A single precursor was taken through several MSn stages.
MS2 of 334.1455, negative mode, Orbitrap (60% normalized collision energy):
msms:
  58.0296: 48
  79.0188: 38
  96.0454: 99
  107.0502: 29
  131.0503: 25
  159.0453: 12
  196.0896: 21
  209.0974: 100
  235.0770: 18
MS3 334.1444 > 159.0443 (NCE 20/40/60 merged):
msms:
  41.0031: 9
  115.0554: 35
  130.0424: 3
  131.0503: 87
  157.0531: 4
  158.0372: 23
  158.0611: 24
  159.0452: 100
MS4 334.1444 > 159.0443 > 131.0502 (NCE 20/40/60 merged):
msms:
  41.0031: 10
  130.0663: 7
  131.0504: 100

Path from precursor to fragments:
C21H20NO3- -(C11H13NO)-> C10H7O2- -(CO)-> C9H7O-
ADDUCT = [M-H]-
FORMULA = C21H21NO3
SMILES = Cc1ccc(O)c(C(CC(=O)NCc2ccco2)c2ccccc2)c1
